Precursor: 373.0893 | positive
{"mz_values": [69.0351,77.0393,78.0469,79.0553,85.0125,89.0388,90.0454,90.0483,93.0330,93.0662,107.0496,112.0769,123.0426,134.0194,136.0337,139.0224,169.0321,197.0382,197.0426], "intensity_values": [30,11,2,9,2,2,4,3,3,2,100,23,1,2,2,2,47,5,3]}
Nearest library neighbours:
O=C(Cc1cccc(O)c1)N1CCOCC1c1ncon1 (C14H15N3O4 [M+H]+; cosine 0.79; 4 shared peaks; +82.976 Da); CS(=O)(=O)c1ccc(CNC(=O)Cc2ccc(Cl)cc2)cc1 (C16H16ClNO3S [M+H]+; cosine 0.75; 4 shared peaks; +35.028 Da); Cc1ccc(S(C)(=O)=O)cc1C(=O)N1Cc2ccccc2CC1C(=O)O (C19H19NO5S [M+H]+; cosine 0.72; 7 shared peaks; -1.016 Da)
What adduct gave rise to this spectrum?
[M+H]+
What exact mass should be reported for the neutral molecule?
372.0814
Predicted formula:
C15H20N2O5S2
Q: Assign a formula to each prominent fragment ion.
169.0321 C8H9O2S+, 112.0769 C6H10NO+, 107.0496 C7H7O+, 93.0330 C6H5O+, 90.0454 C7H6+, 77.0393 C6H5+, 69.0351 C4H5O+
Proposed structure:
Cc1ccc(S(C)(=O)=O)cc1S(=O)(=O)N1CCN(C(=O)C2CC2)C1
MS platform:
Bruker timsTOF Pro 2
Collision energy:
60 eV
CCS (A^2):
173.2
